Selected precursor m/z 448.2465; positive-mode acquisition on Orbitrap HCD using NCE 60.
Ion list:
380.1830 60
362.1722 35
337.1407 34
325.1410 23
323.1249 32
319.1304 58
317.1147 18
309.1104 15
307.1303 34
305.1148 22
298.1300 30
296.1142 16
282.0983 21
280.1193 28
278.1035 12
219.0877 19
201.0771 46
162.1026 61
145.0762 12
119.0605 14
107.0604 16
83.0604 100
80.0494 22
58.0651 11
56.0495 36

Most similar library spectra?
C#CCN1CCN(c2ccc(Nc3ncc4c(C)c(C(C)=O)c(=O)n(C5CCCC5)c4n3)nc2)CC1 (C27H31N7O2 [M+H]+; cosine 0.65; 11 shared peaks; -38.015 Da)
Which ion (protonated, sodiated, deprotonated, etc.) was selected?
[M+H]+
Candidate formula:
C24H29N7O2
What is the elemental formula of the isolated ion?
C24H30N7O2+
Functional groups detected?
ketone, secondary amine, pyridine, piperazine, pyrimidine
What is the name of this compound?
Palbociclib
Enter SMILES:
C1CN(c2ccc(Nc3ncc4c(C)c(C(C)=O)c(=O)n(C5CCCC5)c4n3)nc2)CCN1
